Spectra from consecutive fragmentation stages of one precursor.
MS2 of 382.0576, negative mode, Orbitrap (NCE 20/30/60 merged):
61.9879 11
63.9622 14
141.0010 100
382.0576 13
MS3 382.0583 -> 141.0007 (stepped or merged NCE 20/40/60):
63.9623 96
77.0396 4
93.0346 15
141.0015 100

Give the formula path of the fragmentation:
C17H17FNO4S2- -(C11H12FNO2S)-> C6H5O2S-
Give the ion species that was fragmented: [M-H]-
What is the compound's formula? C17H18FNO4S2
Structural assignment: O=S(=O)(c1ccccc1)C1CCN(S(=O)(=O)Cc2cccc(F)c2)C1
